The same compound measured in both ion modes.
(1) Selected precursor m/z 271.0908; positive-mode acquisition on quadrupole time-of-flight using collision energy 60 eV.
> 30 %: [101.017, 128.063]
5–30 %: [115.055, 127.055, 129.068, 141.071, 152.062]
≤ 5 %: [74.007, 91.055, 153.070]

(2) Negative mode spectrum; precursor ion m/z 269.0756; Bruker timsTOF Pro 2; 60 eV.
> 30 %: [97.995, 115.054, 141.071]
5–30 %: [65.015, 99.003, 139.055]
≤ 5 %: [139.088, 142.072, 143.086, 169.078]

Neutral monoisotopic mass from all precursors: 270.0835 from 271.0908 as [M+H]+; 270.0829 from 269.0756 as [M-H]-.
{"formula": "C15H14N2OS", "fragments": "from the [M-H]- precursor, 141.071 C11H9-; 139.055 C11H7-; 115.054 C9H7-; 99.003 C3H3N2S-; 97.995 C3H2N2S-", "smiles": "O=C(Nc1nccs1)C1CC12CCc1ccccc12"}
